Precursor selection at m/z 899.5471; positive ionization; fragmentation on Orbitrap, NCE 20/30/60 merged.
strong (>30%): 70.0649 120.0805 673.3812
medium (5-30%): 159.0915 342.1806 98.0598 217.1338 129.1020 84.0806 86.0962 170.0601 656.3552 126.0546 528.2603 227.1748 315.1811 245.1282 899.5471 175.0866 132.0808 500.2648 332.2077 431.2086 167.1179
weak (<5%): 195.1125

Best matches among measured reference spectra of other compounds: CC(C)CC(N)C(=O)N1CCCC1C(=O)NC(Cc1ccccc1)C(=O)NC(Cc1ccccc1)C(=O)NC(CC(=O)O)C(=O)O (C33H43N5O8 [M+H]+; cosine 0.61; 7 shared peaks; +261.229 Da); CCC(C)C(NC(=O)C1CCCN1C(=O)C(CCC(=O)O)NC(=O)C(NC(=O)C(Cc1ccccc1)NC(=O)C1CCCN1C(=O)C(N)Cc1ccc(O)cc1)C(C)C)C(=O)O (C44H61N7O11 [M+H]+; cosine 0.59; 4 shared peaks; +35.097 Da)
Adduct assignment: [M+H]+
Composition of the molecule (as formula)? C48H70N10O7
Note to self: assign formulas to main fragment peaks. 673.3812 C36H49N8O5+; 656.3552 C36H46N7O5+; 159.0915 C10H11N2+; 129.1020 C6H13N2O+; 120.0805 C8H10N+; 86.0962 C5H12N+; 84.0806 C5H10N+; 70.0649 C4H8N+
Which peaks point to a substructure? 159.0915 = tryptophan immonium, 120.0805 = phenylalanine immonium, 86.0962 = leucine/isoleucine immonium, 70.0649 = pyrrolinium (proline/pyrrolidine immonium)
Annotated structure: C1CCC(C(=O)NC(Cc2ccccc2)C(=O)NC(Cc2c[nH]c3ccccc23)C(=O)NC(CCCCN)C(N)=O)N1C(=O)C1CCCN1C(=O)C(NC(=O)C(N)CC(C)C)C(C)CC
